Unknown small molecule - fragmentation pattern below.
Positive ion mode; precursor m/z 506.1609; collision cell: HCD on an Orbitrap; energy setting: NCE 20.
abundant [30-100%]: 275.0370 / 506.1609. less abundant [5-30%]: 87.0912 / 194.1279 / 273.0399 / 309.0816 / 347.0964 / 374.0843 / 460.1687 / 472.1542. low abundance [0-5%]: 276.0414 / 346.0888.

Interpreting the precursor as [M+H]+ gives M = 506.1609 - 1.0073, i.e. 505.1536 Da.
My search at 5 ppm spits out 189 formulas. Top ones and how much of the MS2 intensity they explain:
C32H19N5O2 -0.5 ppm, 81%
C18H22F3N7O7 +0.7 ppm, 78%
C24H23N7O4S +0.8 ppm, 100%
C21H24FN7O5S -1.5 ppm, 100%
Equally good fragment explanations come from C21H24FN7O5S and C24H23N7O4S. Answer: C21H24FN7O5S, with -1.5 ppm error and RDBE 13.
Annotated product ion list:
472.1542 C21H23FN7O3S+, loss of H2O2
460.1687 C21H25FN6O3S+, loss of a nitro radical (NO2)
309.0816 C13H14FN4O2S+, loss of C8H11N3O3
194.1279 C10H16N3O+, loss of C11H9FN4O4S
Cleavage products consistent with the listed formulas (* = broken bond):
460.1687 *c1c(Nc2ccc(S(C)(=O)=O)cc2F)ncnc1N1CCC(c2nc(C(C)C)no2)CC1
194.1279 *N1CCC(c2nc(C(C)C)no2)CC1
Structure: CC(C)c1noc(C2CCN(c3ncnc(Nc4ccc(S(C)(=O)=O)cc4F)c3[N+](=O)[O-])CC2)n1 (C21H24FN7O5S).
Which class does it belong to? Benzenoids > Benzene and substituted derivatives > Benzenesulfonyl compounds
